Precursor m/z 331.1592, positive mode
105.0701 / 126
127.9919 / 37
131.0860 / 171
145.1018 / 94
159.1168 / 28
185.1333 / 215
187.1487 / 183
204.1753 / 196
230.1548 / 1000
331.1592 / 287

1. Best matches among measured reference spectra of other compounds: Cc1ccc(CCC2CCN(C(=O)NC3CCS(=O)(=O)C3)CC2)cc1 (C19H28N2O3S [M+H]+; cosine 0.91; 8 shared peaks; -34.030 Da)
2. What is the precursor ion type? [M+H]+
3. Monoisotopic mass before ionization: 330.1514
4. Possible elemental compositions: C17H22N4OS (+1.5 ppm), C12H26O10 (-2.0 ppm), C12H28FN2O3PS (-7.0 ppm), C9H21ClF2N8O (+7.4 ppm), C10H27N4O4PS (+8.7 ppm); 45 CHNOPSFCl formulas within 10 ppm
5. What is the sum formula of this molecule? C17H22N4OS
6. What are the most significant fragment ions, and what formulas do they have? 230.1548 C15H20NO+; 204.1753 C14H22N+; 187.1487 C14H19+; 185.1333 C14H17+; 131.0860 C10H11+
7. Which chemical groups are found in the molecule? urea, benzene ring, piperidine
8. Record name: 4-[2-(4-methylphenyl)ethyl]-N-(1,3,4-thiadiazol-2-yl)piperidine-1-carboxamide
9. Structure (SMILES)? Cc1ccc(CCC2CCN(C(=O)Nc3nncs3)CC2)cc1
10. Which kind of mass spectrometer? Bruker timsTOF Pro 2
11. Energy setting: 20 eV
12. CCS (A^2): 188.5
